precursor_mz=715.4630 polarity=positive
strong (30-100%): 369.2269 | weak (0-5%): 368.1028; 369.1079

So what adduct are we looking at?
[2M+Na]+
If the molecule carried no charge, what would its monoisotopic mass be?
346.2369
Anyone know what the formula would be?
C19H30N4O2
Translate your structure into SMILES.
CC(C)n1cccc1C(=O)N1CCN(C(=O)NC2CCCCC2)CC1
Instrument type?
Bruker timsTOF Pro 2
CE:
stepped 20/40/60 eV
Collision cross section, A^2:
262.2
